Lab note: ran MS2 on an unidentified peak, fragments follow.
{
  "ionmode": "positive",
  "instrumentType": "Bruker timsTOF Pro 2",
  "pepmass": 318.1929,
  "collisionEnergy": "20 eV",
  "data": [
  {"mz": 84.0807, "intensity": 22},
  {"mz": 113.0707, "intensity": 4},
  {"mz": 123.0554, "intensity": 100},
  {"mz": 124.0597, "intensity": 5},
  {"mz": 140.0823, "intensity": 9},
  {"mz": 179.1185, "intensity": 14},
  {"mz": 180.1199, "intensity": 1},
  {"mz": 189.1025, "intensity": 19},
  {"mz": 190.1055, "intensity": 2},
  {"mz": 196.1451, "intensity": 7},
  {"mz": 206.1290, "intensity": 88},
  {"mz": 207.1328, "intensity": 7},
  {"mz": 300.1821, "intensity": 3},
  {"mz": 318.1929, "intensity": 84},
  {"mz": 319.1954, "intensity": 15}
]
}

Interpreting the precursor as [M+H]+ gives M = 318.1929 - 1.0073, i.e. 317.1856 Da.
The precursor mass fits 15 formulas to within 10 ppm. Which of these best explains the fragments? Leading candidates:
C16H23N5O2 +1.4 ppm, 90%
C13H24FN5O3 -2.2 ppm, 59%
C11H24ClN9 +4.1 ppm, 88%
C14H22F3N5 +9.1 ppm, 82%
Coverage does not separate C16H23N5O2 from C11H24ClN9; the formula is C16H23N5O2 (+1.4 ppm, RDBE 8).
Identify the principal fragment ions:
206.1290 C11H16N3O+, loss of C5H8N2O
196.1451 C10H18N3O+, loss of C6H6N2O
189.1025 C11H13N2O+, loss of C5H11N3O
179.1185 C10H15N2O+, loss of C6H9N3O
140.0823 C6H10N3O+, loss of C10H14N2O
123.0554 C6H7N2O+, loss of C10H17N3O
84.0807 C5H10N+, loss of C11H14N4O2
Matched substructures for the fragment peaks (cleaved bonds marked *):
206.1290 *C1CCCC1NC(=O)c1n[nH]c(C)c1C
196.1451 *NC1CCCC1Oc1cnn(CC)c1
179.1185 *C1CCCC1Oc1cnn(CC)c1
140.0823 *NC(=O)c1n[nH]c(C)c1C
Output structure CCn1cc(OC2CCCC2NC(=O)c2n[nH]c(C)c2C)cn1, formula C16H23N5O2.
